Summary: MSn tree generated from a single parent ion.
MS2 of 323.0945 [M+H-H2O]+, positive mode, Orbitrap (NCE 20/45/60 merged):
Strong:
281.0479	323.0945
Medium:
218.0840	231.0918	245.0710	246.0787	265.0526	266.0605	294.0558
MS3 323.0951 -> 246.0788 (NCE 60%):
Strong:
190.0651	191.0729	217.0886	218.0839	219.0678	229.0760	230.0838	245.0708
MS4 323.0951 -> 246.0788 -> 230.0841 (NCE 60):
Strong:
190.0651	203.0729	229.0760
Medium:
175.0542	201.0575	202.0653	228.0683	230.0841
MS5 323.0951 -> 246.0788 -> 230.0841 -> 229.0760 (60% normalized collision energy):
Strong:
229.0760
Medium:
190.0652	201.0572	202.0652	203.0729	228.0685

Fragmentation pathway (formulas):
C19H16ClN2O+ -(C3H6Cl)-> C16H10N2O+ -(O)-> C16H10N2+ -(H)-> C16H9N2+
Q: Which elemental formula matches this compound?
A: C19H17ClN2O2
Q: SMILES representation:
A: CCCN1C(=O)C(O)(c2c[nH]c3ccccc23)c2cc(Cl)ccc21
